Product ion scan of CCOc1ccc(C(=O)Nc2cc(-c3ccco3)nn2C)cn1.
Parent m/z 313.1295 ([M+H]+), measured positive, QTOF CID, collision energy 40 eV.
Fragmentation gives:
Peak m/z:
94.0291,122.0240,150.0555,164.0822
RelativeIntensity:
12,100,27,3
ion:
C5H4NO+,C6H4NO2+,C8H8NO2+,C8H10N3O+
